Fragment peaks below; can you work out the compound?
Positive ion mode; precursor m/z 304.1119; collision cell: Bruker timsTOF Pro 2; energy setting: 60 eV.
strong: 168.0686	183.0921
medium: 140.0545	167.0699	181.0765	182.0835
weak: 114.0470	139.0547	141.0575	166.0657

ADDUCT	[M+H]+
FORMULA	C15H17N3O2S
SMILES	Nc1ncccc1-c1cccc(CN2CCCS2(=O)=O)c1
NAME	2-{[3-(2-aminopyridin-3-yl)phenyl]methyl}-1lambda6,2-thiazolidine-1,1-dione
